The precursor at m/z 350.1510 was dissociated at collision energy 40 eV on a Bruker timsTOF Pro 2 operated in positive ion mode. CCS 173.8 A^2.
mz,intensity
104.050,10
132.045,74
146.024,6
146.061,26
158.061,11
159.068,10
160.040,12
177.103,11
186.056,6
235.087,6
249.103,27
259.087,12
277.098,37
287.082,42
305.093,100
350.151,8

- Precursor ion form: [M+H]+
- Formulas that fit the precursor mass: C20H19N3O3 (+3.1 ppm), C18H21F2N3S (+3.7 ppm), C13H24N3O6P (+9.9 ppm); 64 CHNOPSFCl formulas within 10 ppm
- Give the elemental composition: C20H19N3O3
- Give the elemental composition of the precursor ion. C20H20N3O3+
- Assign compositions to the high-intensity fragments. 305.093 C18H13N2O3+; 287.082 C18H11N2O2+; 277.098 C17H13N2O2+; 249.103 C16H13N2O+; 132.045 C8H6NO+
- Detected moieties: amide, benzene ring, pyridine
- SMILES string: c1cc(=O)c2ccccc2n1CC(=O)Nc1cccc(C(=O)N(C)C)c1
